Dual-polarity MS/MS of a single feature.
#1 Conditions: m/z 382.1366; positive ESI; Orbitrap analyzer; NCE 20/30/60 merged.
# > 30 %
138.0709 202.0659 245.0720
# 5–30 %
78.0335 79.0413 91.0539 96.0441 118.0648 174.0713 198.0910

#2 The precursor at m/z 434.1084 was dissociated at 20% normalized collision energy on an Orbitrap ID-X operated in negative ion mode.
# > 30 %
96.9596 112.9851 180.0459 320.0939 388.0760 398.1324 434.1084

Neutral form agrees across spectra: 399.1399 from 382.1366 as [M+H-H2O]+; 399.1390 from 434.1084 as [M+Cl]-.
formula: C21H19F2N3O3
fragments: from the [M+Cl]- precursor, 398.1324 C21H18F2N3O3-, 180.0459 C12H6NO-
smiles: O=C(NCc1ccc(Oc2cccnc2)c(F)c1)NCC(O)c1ccc(F)cc1
